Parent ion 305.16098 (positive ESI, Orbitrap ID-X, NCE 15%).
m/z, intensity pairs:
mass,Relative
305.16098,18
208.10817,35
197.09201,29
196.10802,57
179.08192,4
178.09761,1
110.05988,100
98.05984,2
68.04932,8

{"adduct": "[M+H]+", "neutral_mass": "304.1535", "precursor_ion": "C15H21N4O3+", "fragments": "208.10817 C10H14N3O2+; 196.10802 C9H14N3O2+; 179.08192 C9H11N2O2+; 110.05988 C6H8NO+; 68.04932 C4H6N+", "formula": "C15H20N4O3", "rdbe": "8", "groups": "amide; pyrazole", "smiles": "Cc1noc(C)c1CNC(=O)c1n[nH]c2c1CC(C)OC2C"}
